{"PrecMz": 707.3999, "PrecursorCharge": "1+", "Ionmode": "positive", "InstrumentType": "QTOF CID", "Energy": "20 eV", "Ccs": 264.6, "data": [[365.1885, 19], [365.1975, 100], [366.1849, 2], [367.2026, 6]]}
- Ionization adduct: [2M+Na]+
- Which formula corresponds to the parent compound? C19H26N4O2
